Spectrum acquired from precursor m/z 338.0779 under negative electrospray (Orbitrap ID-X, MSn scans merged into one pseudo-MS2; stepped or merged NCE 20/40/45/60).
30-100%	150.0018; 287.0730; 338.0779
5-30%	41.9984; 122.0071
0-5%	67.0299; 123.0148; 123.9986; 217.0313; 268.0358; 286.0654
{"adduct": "[M-H]-", "formula": "C15H15F2N3O2S", "diagnostic_ions": "41.9984 = cyanate", "smiles": "FC(F)Sc1ccc(NC(=O)c2cc3n(n2)CCCC3O)cc1"}
